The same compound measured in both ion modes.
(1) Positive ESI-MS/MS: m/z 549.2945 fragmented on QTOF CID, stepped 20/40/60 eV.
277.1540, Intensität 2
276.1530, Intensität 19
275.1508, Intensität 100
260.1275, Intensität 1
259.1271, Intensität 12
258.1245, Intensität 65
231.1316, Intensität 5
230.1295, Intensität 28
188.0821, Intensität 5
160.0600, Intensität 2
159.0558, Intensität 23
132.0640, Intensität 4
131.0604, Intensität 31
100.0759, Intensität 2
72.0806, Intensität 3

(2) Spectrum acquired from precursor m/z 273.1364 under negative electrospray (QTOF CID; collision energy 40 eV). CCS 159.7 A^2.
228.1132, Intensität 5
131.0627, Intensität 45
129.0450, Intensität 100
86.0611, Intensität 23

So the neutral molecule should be 274.1436 from 549.2945 as [2M+H]+; 274.1437 from 273.1364 as [M-H]-.
FORMULA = C14H18N4O2
FRAGMENTS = from the [M-H]- precursor, 228.1132 C13H14N3O-, 131.0627 C8H7N2-, 129.0450 C8H5N2-, 86.0611 C4H8NO-
SMILES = CC(C)(CNC(=O)Cc1c[nH]c2ncccc12)C(N)=O
NAME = 2,2-dimethyl-3-(2-{1H-pyrrolo[2,3-b]pyridin-3-yl}acetamido)propanamide
